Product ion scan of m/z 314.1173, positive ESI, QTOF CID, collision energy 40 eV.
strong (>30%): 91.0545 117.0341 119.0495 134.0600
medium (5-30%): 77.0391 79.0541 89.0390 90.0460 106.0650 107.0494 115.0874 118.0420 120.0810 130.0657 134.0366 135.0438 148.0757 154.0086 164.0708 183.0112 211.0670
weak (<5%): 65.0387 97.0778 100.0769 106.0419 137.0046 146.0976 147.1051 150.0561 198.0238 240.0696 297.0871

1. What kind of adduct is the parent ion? [M+H]+
2. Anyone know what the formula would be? C13H19N3O4S
3. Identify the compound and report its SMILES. CCN(CC(=O)NC)S(=O)(=O)c1ccc(C)c(C(N)=O)c1
4. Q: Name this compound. 5-{ethyl[(methylcarbamoyl)methyl]sulfamoyl}-2-methylbenzamide
